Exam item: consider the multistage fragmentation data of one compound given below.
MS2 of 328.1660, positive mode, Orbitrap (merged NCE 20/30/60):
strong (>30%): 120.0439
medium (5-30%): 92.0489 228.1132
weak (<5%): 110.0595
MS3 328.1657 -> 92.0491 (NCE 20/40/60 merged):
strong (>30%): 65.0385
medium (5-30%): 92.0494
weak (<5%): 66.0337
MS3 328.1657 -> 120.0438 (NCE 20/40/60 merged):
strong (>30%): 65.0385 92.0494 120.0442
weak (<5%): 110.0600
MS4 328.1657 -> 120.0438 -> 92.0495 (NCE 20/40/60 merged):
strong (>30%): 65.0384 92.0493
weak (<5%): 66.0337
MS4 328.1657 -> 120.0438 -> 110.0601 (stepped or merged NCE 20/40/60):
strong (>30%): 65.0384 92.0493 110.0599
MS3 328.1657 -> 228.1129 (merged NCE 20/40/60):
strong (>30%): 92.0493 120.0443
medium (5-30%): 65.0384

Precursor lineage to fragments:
C18H22N3O3+ -(C12H16N2O3)-> C6H6N+
C18H22N3O3+ -(C11H16N2O2)-> C7H6NO+ -(CO)-> C6H6N+
C18H22N3O3+ -(C5H8O2)-> C13H14N3O+
{"adduct": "[M+H]+", "formula": "C18H21N3O3", "smiles": "CC(C)(C)OC(=O)Nc1ccccc1NC(=O)c1ccc(N)cc1"}
